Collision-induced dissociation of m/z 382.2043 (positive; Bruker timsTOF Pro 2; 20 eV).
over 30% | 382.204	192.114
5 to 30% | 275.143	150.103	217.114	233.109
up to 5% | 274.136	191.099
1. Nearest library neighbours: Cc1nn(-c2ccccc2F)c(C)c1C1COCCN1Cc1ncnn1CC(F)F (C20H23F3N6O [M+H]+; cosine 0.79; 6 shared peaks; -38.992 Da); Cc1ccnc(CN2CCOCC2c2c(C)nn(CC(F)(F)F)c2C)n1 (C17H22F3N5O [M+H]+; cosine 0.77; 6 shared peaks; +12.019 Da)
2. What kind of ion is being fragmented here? [M+H]+
3. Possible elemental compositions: C12H27N7O7 (-0.5 ppm), C21H24FN5O (+1.4 ppm), C13H28FN7O3S (+3.1 ppm), C15H26F3N5O3 (-4.6 ppm), C19H34Cl2FNO (-8.2 ppm); 51 CHNOPSFCl formulas within 10 ppm
4. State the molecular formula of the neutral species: C21H24FN5O
5. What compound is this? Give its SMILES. Cc1cc(CN2CCOCC2c2c(C)nn(-c3ccccc3F)c2C)ncn1
